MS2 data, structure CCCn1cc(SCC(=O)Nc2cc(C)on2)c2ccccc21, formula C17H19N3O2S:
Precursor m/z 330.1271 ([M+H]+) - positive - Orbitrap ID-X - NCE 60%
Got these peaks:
m/z | INTENSITY [%] | assignment
148.0212 | 100 | C8H6NS+
190.0682 | 57 | C11H12NS+
84.0442 | 46 | C4H6NO+
43.0179 | 39 | C2H3O+
162.0369 | 37 | C9H8NS+
44.9794 | 26 | CHS+
130.0649 | 22 | C9H8N+
99.0551 | 12 | C4H7N2O+
